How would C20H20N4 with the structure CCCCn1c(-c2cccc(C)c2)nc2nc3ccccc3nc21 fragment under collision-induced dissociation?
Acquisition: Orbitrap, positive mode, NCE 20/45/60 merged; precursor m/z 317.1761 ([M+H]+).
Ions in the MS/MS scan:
strong (>30%): 317.1758 261.1132
medium (5-30%): 223.1230 173.1073 144.0551 118.0646 107.0601
weak (<5%): 181.0760 169.0759 157.0757 145.0757 117.0441 95.0602
